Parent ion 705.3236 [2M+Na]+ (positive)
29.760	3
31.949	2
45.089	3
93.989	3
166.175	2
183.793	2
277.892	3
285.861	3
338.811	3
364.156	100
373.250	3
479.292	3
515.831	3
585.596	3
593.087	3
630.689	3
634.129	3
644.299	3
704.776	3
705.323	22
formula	C17H25ClFN3O
groups	tertiary amine, urea, benzene ring, pyrrolidine, aryl fluoride, aryl chloride
smiles	c1(Cl)cccc(F)c1CCNC(=O)N1CCC(CN(C)CC)C1
instrument	Bruker timsTOF Pro 2
collision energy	20 eV
ccs	256.9
